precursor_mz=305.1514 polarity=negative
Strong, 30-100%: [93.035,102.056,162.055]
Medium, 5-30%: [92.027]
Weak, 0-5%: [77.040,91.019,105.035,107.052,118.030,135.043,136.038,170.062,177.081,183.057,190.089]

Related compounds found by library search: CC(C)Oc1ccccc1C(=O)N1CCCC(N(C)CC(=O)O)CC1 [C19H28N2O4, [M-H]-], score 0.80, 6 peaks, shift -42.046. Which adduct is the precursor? [M-H]-. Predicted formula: C16H22N2O4. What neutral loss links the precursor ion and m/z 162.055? C7H13NO2. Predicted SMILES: CCN(CC(=O)O)C1CC(NC(=O)c2ccccc2OC)C1. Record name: 2-{ethyl[3-(2-methoxybenzamido)cyclobutyl]amino}acetic acid. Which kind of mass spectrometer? Bruker timsTOF Pro 2. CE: 60 eV. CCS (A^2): 174.4.
